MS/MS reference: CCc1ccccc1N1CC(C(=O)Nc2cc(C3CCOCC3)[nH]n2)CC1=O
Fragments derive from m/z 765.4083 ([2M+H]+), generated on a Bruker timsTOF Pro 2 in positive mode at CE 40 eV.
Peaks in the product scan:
134.097 <7>,
216.102 <6>,
250.120 <92>,
383.208 <100>
